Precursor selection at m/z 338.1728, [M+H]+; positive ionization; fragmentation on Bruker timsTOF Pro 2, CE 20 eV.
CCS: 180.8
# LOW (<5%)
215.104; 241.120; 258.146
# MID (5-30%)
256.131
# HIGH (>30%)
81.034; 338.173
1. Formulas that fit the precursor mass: C17H19N7O (+1.2 ppm), C15H29FNO2PS (+4.3 ppm), C9H23F4N7S (-4.9 ppm); 38 CHNOPSFCl formulas within 10 ppm
2. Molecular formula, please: C17H19N7O
3. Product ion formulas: 256.131 C12H14N7+, 215.104 C10H11N6+, 81.034 C5H5O+
4. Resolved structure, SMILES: N#CCCn1ncc2c(N3CCN(Cc4ccco4)CC3)ncnc21
